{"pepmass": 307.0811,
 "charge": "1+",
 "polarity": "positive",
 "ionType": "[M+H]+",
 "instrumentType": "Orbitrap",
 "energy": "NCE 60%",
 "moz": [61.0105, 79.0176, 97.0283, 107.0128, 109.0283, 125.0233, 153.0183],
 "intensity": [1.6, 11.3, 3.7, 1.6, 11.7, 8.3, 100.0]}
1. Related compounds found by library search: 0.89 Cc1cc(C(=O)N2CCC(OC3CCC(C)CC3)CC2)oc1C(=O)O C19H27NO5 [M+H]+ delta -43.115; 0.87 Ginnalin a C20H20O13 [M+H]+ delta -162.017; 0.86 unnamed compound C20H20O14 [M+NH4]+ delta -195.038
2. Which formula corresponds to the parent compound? C15H14O7
3. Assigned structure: CCOC(=O)c1ccc(CC(=O)c2ccc(O)c(O)c2O)o1
